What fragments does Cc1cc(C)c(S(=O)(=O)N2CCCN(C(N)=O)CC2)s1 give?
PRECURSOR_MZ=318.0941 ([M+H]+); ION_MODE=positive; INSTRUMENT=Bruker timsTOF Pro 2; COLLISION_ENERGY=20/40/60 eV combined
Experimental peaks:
139.022[100];174.989[33];301.068[19];127.022[17];275.089[16];111.027[14];99.027[8];318.095[7];163.055[6];77.040[3]
